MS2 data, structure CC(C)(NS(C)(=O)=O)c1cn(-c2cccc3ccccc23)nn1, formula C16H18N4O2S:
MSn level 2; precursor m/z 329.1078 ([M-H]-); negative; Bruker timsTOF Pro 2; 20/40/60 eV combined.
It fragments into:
166.066 999
93.997 223 CH4NO2S-
194.072 53 C12H8N3-
78.973 44 HNO2S-
CCS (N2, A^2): 180.5
